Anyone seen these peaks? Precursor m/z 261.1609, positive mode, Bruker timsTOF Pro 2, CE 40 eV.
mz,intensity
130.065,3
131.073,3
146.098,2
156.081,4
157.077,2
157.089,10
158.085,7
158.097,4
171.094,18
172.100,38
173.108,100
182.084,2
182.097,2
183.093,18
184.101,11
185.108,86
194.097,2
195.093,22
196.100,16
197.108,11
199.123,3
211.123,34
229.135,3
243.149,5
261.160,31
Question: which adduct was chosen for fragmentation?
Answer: [M+H]+
Question: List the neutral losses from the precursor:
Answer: C4H8O2 (C4H8O2) to 173.108
Question: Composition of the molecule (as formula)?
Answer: C15H20N2O2
Question: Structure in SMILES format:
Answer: COCC(O)CNc1c(C)c(C)nc2ccccc12
